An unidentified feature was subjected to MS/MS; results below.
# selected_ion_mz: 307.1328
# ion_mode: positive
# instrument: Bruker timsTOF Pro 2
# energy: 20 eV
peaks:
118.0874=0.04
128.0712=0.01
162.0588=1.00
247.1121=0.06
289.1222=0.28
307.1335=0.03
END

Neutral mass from [M+H]+: 307.1328 - 1.0073 = 306.1255 Da.
Candidates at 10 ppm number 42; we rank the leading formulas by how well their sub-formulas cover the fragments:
C10H16F2N6O3 +1.1 ppm, 97%
C12H22N2O5S +1.9 ppm, 97%
C13H15FN6O2 +4.8 ppm, 97%
C18H15FN4 -8.3 ppm, 76%
Fragment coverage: C12H22N2O5S equals C10H16F2N6O3. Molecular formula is C12H22N2O5S (+1.9 ppm, RDBE 3).
Annotated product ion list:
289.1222 C12H21N2O4S+, loss of water (H2O)
247.1121 C10H19N2O3S+, loss of acetic acid (C2H4O2)
162.0588 C6H12NO2S+, loss of C6H11NO3
118.0874 C5H12NO2+, loss of C7H11NO3S
Suggested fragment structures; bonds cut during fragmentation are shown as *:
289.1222 *C(=O)CCN(CC)C(=O)C1CCCCN1S(C)(=O)=O
247.1121 *CN(CC)C(=O)C1CCCCN1S(C)(=O)=O
162.0588 *C1CCCCN1S(C)(=O)=O
118.0874 *N(CC)CCC(=O)O
Formula C12H22N2O5S - structure CCN(CCC(=O)O)C(=O)C1CCCCN1S(C)(=O)=O.
